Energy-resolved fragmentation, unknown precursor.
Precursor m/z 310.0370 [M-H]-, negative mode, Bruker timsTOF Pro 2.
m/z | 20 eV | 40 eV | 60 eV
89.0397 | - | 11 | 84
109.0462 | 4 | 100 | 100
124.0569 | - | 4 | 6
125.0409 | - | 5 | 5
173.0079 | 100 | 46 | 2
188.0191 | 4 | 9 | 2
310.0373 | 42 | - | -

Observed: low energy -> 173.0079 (C7H6FO2S-) base peak; high energy -> 109.0462 (C7H6F-) base peak.
FORMULA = C11H12F3NO4S
SMILES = Cc1ccc(S(=O)(=O)NC(CC(F)F)C(=O)O)cc1F
